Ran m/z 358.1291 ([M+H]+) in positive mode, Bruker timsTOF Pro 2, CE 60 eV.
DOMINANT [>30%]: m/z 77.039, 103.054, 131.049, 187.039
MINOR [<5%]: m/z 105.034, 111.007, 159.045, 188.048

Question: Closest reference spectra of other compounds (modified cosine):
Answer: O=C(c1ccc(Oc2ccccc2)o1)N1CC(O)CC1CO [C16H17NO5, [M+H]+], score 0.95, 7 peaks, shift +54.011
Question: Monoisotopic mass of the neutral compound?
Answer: 357.1212
Question: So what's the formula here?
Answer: C19H19NO6
Question: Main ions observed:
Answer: 187.039 C11H7O3+; 131.049 C9H7O+; 111.007 C5H3O3+; 105.034 C7H5O+; 103.054 C8H7+; 77.039 C6H5+
Question: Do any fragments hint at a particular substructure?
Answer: 77.039 = phenyl
Question: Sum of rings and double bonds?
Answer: 11
Question: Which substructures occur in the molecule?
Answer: carboxylic acid, amide, benzene ring, pyrrolidine, furan
Question: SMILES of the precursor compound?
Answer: O=C(c1ccc(Oc2ccccc2)o1)N1CC2COCCC2(C(=O)O)C1
